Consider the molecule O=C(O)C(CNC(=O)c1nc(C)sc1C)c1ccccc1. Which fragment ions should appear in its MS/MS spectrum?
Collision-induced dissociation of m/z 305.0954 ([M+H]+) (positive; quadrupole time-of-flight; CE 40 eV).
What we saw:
**big peaks [above 30% of base peak]** 140.0171
**mid-size peaks [5-30%]** 98.9906; 103.0552
**small peaks [below 5%]** 169.0438
Collision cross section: 167.5
